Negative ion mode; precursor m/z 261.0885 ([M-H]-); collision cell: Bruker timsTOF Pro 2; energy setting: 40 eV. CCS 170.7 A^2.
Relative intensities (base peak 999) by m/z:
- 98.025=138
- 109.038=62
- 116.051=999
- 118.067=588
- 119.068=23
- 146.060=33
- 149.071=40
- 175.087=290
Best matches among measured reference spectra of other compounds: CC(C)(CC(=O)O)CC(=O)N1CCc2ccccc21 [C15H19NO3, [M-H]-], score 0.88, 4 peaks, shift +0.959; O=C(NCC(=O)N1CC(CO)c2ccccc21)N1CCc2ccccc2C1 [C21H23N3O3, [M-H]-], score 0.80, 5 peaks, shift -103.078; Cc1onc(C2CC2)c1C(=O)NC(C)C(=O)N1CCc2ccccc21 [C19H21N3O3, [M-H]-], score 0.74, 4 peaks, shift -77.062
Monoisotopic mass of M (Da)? 262.0954
Possible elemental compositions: C13H14N2O4 (+1.6 ppm), C10H15FN2O5 (-2.8 ppm), C10H18ClF3O2 (+3.9 ppm); 21 CHNOPSFCl formulas within 10 ppm
So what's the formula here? C13H14N2O4
Calc. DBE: 8
Enter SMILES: CC(=O)NCC(=O)N1CCc2cc(C(=O)O)ccc21
Exam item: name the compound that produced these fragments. 1-(2-acetamidoacetyl)-2,3-dihydro-1H-indole-5-carboxylic acid
